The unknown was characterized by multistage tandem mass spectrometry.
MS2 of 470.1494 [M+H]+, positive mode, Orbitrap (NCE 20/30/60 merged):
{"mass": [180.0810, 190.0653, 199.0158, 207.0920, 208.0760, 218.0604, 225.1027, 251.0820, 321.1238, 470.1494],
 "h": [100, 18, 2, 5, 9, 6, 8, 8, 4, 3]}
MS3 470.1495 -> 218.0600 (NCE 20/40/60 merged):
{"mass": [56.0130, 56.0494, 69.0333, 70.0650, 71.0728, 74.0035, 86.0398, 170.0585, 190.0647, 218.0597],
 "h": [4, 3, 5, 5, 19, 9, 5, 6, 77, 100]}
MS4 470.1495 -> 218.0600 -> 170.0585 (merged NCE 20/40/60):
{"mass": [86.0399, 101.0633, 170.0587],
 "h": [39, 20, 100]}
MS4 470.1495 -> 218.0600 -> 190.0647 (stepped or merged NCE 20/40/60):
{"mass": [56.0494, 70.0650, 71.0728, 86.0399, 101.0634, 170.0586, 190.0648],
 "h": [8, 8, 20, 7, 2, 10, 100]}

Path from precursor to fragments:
C22H21F5N3O3+ -(C7H13F5N2O2)-> C15H8NO+ -(CO)-> C14H8N+
Question: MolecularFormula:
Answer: C22H20F5N3O3
Question: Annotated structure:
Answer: CC(C)(C(=O)NCC(F)(F)C(F)(F)F)C(=O)NC1C(=O)Nc2ccccc2-c2ccccc21
